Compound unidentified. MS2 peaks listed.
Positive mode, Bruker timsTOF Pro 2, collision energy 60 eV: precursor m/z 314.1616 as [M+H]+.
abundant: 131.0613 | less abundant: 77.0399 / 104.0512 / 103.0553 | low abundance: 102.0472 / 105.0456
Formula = C16H19N5O2
Smiles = Cc1noc(C2CCC(CNCc3ccc4cn[nH]c4c3)O2)n1
